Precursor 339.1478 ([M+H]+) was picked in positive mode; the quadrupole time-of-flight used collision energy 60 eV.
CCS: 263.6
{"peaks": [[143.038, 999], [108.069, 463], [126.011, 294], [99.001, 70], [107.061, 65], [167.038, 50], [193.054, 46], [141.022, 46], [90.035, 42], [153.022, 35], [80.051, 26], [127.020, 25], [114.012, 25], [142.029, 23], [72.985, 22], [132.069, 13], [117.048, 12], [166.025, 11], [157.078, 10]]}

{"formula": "C17H23ClN2O3", "fragments": "193.054 C10H10ClN2+, 167.038 C8H8ClN2+, 143.038 C6H8ClN2+, 141.022 C6H6ClN2+, 126.011 C6H5ClN+", "smiles": "CCC(OC1CCCC1)C(=O)Nc1cc(Cl)ccc1NC(C)=O"}
